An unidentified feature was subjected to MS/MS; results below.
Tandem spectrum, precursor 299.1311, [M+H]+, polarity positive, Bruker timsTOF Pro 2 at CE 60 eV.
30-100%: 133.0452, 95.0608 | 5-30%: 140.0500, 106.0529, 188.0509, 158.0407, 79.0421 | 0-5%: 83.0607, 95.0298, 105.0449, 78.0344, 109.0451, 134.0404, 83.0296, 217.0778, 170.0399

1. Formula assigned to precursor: C16H16FN4O+
2. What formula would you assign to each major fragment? 188.0509 C11H7FNO+; 158.0407 C10H5FN+; 140.0500 C10H6N+; 106.0529 C6H6N2+; 95.0608 C5H7N2+
3. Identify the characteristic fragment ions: 109.0451 = fluorobenzyl
4. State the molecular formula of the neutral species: C16H15FN4O
5. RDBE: 11
6. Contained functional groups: aniline nitrogen; benzene ring; pyridine; pyrazole; aryl fluoride
7. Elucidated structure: Cn1cc(CNc2ccc(Oc3ccc(F)cc3)cn2)cn1
